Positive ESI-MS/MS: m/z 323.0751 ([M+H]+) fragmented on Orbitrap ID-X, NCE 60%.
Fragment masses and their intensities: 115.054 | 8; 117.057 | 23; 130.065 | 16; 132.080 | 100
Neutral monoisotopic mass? 322.0684. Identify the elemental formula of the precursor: C16H14ClF2N2O+. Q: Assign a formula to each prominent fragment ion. 132.080 C9H10N+, 130.065 C9H8N+, 117.057 C8H7N+, 115.054 C9H7+. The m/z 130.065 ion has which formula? C9H8N+. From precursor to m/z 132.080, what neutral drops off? C7H4ClF2NO. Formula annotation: C16H13ClF2N2O. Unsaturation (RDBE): 10. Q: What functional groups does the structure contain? amide; benzene ring; pyridine; aryl fluoride; aryl chloride. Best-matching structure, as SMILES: O=C(NC1CCc2ncccc2C1)c1cc(F)c(Cl)cc1F.
